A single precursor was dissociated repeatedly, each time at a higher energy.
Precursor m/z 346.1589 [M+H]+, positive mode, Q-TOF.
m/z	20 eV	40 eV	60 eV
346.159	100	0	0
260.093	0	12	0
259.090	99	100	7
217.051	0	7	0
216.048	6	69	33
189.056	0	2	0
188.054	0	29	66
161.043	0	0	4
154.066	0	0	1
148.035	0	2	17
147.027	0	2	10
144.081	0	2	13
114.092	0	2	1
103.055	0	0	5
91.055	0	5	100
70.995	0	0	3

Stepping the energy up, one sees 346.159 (C18H24N3O2S+) lose its lead to 91.055 (C7H7+).
Which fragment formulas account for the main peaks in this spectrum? 259.090 C14H15N2OS+; 216.048 C12H10NOS+; 188.054 C11H10NS+; 91.055 C7H7+
Based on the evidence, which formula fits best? C18H23N3O2S
SMILES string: Cc1nc(Cc2ccccc2)sc1C(=O)NCCN1CCOCC1
